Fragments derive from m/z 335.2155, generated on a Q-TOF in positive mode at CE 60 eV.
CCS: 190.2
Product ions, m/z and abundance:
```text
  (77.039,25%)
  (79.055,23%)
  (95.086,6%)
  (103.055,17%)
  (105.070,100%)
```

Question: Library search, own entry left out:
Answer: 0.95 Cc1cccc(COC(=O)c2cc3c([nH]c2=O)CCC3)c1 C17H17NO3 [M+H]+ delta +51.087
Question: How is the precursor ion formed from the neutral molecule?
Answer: [M+H]+
Question: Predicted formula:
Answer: C19H30N2OS
Question: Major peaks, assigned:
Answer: 105.070 C8H9+; 103.055 C8H7+; 95.086 C7H11+; 79.055 C6H7+; 77.039 C6H5+
Question: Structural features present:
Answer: amide; tertiary amine; thioether; benzene ring
Question: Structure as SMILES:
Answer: Cc1cccc(CSCC(=O)NC2CCC(CN(C)C)CC2)c1
